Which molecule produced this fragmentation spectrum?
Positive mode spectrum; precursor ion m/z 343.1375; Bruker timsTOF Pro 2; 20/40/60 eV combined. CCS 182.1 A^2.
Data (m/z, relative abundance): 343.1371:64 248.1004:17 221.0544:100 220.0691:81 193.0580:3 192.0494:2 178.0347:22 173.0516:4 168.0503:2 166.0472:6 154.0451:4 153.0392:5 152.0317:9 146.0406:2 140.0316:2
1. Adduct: [M+H]+
2. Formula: C18H16F2N4O
3. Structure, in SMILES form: CCN(C(=O)c1cc(C)n(-c2ccc(F)cc2F)n1)c1cccnc1
